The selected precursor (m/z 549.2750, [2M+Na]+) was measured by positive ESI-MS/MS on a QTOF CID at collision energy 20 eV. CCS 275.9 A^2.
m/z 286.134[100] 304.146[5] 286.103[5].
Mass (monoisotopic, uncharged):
263.1422
Predicted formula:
C17H17N3
Precursor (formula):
C34H34N6Na+
